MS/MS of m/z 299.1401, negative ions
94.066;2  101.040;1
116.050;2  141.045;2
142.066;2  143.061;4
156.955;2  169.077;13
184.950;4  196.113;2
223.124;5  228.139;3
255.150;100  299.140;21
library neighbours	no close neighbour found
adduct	[M-H]-
candidate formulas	C17H20N2O3 (-0.1 ppm), C9H22ClFN6O2 (-1.0 ppm), C14H24ClF3O (+2.0 ppm); 15 CHNOPSFCl formulas within 5 ppm
formula	C17H20N2O3
groups	carboxylic acid; methoxy; benzene ring; pyrazole
smiles	COC1CCC(C(=O)O)(n2cc(-c3ccccc3)cn2)CC1
instrument	Orbitrap ID-X
collision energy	merged NCE 20/30/60
